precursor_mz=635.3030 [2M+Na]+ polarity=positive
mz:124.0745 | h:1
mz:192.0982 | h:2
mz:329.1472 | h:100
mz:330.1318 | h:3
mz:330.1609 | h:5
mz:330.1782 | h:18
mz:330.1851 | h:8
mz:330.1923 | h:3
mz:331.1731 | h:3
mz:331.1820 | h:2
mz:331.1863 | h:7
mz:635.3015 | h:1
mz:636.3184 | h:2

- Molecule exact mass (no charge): 306.1580
- Elemental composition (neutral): C16H22N2O4
- MS2 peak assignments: 329.1472 C16H22N2NaO4+
- Can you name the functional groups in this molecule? urea; benzene ring; morpholine
- Candidate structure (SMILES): CCC1CN(C(=O)NCc2ccc3c(c2)OCCO3)CCO1
- Which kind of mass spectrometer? Bruker timsTOF Pro 2
- Energy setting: 20 eV
- Collision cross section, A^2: 242.2
